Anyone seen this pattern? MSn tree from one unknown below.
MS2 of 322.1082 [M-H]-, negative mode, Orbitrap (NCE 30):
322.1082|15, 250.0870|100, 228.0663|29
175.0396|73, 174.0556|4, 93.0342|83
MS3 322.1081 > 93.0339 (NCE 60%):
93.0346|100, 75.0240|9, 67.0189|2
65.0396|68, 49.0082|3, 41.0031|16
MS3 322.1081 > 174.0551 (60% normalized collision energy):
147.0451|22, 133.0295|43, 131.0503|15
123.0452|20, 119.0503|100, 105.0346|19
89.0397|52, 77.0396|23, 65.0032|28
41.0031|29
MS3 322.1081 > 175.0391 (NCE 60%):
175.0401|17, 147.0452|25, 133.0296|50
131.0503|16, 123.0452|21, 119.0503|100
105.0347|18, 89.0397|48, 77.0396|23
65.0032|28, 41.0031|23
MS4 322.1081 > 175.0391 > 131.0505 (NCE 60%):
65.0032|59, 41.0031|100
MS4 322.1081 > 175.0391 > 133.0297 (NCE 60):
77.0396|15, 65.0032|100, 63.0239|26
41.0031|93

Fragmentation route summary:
C19H16NO4- -(C13H11NO3)-> C6H5O-
C19H16NO4- -(C9H8O2)-> C10H8NO2-
1. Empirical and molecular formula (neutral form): C19H17NO4
2. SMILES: Cc1cc(=O)oc2cc(NC(=O)C(C)Oc3ccccc3)ccc12
